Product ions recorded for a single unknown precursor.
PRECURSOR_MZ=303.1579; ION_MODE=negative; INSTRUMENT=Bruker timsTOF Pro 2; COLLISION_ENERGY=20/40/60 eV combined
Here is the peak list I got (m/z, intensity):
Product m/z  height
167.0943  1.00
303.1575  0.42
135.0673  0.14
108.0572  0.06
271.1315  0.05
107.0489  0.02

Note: [M-H]- assumed; M = 303.1579 + 1.0073 = 304.1652 Da.
Formula: C14H20N6O2, +1.3 ppm, RDBE 8 (one of 23 candidates at 10 ppm).
Can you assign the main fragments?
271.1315 C13H15N6O-, loss of methanol (CH4O)
167.0943 C7H11N4O-, loss of C7H8N2O
135.0673 C6H7N4-, loss of C8H12N2O2
108.0572 C5H6N3-, loss of C9H13N3O2
Structure: COC1CN(C(=O)Cn2nc(C)cc2C)CC1c1c[nH]nn1 (C14H20N6O2).
